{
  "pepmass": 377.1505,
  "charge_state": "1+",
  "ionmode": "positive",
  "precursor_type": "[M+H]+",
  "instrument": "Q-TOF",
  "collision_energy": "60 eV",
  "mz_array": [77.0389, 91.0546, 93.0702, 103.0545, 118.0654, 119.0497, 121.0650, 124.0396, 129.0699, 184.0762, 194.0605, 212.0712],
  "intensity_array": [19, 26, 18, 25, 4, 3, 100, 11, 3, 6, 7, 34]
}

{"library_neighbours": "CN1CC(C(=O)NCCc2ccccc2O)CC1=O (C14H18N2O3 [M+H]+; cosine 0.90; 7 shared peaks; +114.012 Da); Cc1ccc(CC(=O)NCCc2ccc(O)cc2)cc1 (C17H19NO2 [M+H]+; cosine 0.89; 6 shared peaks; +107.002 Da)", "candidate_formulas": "C22H20N2O4 (+2.4 ppm), C14H25ClN6O2S (-4.3 ppm), C10H17F5N8O2 (+10.0 ppm); 110 CHNOPSFCl formulas within 10 ppm", "formula": "C22H20N2O4", "fragments": "212.0712 C13H10NO2+, 194.0605 C13H8NO+, 124.0396 C6H6NO2+, 121.0650 C8H9O+, 103.0545 C8H7+, 93.0702 C7H9+, 91.0546 C7H7+, 77.0389 C6H5+", "rdbe": "14", "smiles": "O=C(NC1CCCc2occc21)c1occc1CN1C(=O)Cc2ccccc21"}
